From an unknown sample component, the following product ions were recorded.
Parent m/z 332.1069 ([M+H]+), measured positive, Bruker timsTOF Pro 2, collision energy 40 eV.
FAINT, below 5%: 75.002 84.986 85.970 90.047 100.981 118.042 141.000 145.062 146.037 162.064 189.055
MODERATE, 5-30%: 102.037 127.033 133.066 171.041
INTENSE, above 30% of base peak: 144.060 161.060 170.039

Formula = C16H17N3O3S
Smiles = CCCc1nnc(NC(=O)Cc2coc3ccc(OC)cc23)s1
